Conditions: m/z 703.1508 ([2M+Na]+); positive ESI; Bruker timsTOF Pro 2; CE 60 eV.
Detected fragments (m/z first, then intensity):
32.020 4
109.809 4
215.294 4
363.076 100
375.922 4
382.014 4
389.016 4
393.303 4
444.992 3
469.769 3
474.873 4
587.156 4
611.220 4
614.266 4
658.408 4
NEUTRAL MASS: 340.0817
FORMULA: C11H15F3N4O3S
